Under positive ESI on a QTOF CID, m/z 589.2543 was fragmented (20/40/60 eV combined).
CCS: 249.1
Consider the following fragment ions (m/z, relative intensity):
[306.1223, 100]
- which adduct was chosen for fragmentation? [2M+Na]+
- Predicted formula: C16H17N3O2
- Top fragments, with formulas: 306.1223 C16H17N3NaO2+
